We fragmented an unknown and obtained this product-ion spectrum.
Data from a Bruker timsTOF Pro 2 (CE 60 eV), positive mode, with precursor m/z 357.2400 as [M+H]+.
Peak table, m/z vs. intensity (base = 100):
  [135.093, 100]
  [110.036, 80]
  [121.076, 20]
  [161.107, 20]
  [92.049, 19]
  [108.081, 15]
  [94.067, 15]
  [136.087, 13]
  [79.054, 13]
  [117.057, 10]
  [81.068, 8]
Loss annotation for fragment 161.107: C9H16N4O
Deduce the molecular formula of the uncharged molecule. C19H28N6O
Anyone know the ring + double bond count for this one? 9
Substructure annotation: aniline nitrogen; urea; pyridine; piperazine; pyrazole
What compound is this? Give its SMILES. Cc1ccnc(N2CCN(C(=O)Nc3ccn(CC(C)(C)C)n3)CC2)c1
